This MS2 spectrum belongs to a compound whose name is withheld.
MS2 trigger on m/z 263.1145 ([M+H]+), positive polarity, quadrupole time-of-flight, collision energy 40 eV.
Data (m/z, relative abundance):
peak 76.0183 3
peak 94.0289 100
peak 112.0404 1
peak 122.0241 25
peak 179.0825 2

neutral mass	262.1066
precursor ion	C12H15N4O3+
fragments	122.0241 C6H4NO2+; 94.0289 C5H4NO+
formula	C12H14N4O3
rdbe	8
groups	amide; pyridine
smiles	Cc1noc(C(C)N(C)C(=O)c2ccc(O)cn2)n1
